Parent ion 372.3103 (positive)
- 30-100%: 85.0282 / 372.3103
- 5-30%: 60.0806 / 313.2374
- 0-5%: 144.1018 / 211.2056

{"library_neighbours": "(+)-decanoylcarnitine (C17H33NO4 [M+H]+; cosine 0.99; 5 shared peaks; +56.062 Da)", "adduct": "[M]+", "formula": "C21H42NO4+", "fragments": "313.2374 C18H33O4+; 211.2056 C14H27O+; 85.0282 C4H5O2+; 60.0806 C3H10N+", "np_class": "Fatty acids; Fatty esters; Fatty acyl carnitines", "name": "Tetradecanoylcarnitine", "smiles": "C(CCC)CCCCCCCCCC(=O)OC(CC(=O)O)C[N+](C)(C)C", "reported_from": "Homo sapiens", "instrument": "Orbitrap ID-X", "collision_energy": "NCE 20"}
